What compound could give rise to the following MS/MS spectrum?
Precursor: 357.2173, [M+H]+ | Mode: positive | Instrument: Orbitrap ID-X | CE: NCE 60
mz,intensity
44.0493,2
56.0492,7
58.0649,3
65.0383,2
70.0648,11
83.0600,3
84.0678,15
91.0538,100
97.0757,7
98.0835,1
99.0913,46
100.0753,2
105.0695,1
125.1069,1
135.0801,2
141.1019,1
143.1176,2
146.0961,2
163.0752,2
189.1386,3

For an [M+H]+ ion, the uncharged species has mass 357.2173 - 1.0073 = 356.2100 Da.
Even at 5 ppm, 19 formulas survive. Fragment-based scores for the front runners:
C21H28N2O3 +0.1 ppm, 100%
C14H28N8OS -1.8 ppm, 100%
C16H29ClN6O +2.5 ppm, 100%
C15H29N6O2P +3.0 ppm, 100%
Result: C21H28N2O3 (+0.1 ppm, RDBE 9). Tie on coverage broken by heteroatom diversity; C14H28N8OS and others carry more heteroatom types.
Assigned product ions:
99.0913 C5H11N2+, loss of C16H18O3
97.0757 C5H9N2+, loss of C16H20O3
91.0538 C7H7+, loss of C14H22N2O3; benzyl/tropylium
84.0678 C4H8N2+, loss of C17H21O3
70.0648 C4H8N+, loss of C17H21NO3
56.0492 C3H6N+, loss of C18H23NO3
Product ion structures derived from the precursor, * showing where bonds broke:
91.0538 *Cc1ccccc1
84.0678 *N1CCN(*)CC1
Compound: 1-(4-benzyl-1-piperazinyl)-3-(3-methoxyphenoxy)-2-propanol. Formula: C21H28N2O3. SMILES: c1c(OC)cccc1OCC(O)CN1CCN(Cc2ccccc2)CC1.
